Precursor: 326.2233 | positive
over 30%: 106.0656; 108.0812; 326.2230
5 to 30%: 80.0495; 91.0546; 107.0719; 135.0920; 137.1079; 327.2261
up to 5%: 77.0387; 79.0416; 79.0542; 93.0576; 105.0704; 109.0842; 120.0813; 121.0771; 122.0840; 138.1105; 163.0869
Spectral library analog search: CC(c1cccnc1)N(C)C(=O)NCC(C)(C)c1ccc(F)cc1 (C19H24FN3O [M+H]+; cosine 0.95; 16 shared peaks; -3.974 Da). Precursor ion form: [M+H]+. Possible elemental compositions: C20H27N3O (+1.9 ppm), C10H25F2N9O (+3.1 ppm), C14H32ClN3O3 (+8.6 ppm), C13H32N3O4P (+9.2 ppm); 16 CHNOPSFCl formulas within 10 ppm. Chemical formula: C20H27N3O. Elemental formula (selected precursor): C20H28N3O+. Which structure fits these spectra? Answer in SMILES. CC(c1cccnc1)N(C)C(=O)NC(C)C(C)(C)c1ccccc1. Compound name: 3-methyl-1-(3-methyl-3-phenylbutan-2-yl)-3-[1-(pyridin-3-yl)ethyl]urea. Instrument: Bruker timsTOF Pro 2. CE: stepped 20/40/60 eV. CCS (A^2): 176.5.
